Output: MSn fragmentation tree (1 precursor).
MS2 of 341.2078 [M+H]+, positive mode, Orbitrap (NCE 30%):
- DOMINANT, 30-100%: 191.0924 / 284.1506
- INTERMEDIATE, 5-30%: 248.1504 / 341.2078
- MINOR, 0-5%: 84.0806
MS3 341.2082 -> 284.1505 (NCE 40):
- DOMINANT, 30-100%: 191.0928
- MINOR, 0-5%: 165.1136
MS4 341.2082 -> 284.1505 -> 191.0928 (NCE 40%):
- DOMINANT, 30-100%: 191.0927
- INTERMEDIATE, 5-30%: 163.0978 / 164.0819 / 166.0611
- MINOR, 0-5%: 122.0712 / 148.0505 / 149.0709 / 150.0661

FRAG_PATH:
C18H25N6O+ -(C3H7N)-> C15H18N5O+ -(C6H7N)-> C9H11N4O+
FORMULA	C18H24N6O
SMILES	Cc1nc(N2CCN(C)CC2)nc(C)c1NC(=O)Nc1ccccc1
